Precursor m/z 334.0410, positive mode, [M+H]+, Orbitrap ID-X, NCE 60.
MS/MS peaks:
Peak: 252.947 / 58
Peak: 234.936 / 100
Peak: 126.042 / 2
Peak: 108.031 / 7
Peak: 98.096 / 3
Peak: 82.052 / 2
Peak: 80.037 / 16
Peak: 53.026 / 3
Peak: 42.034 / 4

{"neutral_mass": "333.0338", "precursor_ion": "C11H17IN3O+", "fragments": "234.936 C5H4IN2O+; 108.031 C5H4N2O+; 80.037 C4H4N2+; 42.034 C2H4N+", "formula": "C11H16IN3O", "rdbe": "5", "groups": "amide, piperidine, pyrazole", "smiles": "CC1CCCN(C(=O)c2nn(C)cc2I)C1", "name": "(4-iodo-1-methyl-1H-pyrazol-3-yl)(3-methylpiperidin-1-yl)methanone"}
